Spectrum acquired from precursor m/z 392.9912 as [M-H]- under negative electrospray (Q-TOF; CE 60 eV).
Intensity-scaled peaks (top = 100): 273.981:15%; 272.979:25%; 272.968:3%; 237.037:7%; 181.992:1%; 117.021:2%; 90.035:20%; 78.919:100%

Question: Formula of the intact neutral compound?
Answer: C16H15BrN2O3S
Question: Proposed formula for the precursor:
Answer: C16H14BrN2O3S-
Question: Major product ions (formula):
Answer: 272.979 C13H8BrNO-, 90.035 C6H4N-, 78.919 Br-
Question: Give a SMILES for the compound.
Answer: c1c(NC(=O)c2cccc(Br)c2)cccc1S(=O)(=O)NC1CC1
Question: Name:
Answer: 3-bromo-N-[3-(cyclopropylsulfamoyl)phenyl]benzamide
